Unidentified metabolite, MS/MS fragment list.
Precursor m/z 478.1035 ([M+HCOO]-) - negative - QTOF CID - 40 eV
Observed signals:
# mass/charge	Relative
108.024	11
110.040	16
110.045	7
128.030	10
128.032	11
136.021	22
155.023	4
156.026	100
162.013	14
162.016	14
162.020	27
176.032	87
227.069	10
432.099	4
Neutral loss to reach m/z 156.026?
C15H15FN2O3S
Formula:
C21H18F3N3O2S
What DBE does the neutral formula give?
13
Any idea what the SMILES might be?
O=C(Cn1cccc(C(F)(F)F)c1=O)NC1CCCc2nc(-c3ccccc3)sc21
